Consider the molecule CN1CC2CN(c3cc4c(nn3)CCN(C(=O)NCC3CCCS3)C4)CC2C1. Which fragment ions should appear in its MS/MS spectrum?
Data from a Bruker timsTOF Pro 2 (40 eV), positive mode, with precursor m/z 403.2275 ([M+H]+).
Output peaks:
1) 403.2279,999
2) 286.1669,196
3) 279.1272,29
4) 260.1879,706
5) 258.1722,489
6) 205.1093,67
7) 179.1305,21
8) 177.1134,26
9) 136.0879,41
10) 134.0720,27
11) 125.1081,30
12) 108.0821,21
13) 101.0428,87
14) 96.0815,21
Ion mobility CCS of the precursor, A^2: 202.4
